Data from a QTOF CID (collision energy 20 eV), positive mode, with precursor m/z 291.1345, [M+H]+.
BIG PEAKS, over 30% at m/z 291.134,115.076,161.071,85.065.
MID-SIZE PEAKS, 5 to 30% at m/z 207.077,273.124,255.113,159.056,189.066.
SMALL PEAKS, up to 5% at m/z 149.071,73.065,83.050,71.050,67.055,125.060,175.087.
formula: C15H18N2O4
smiles: c1(C)nc2c(NC(=O)COCC3CCCO3)cccc2o1
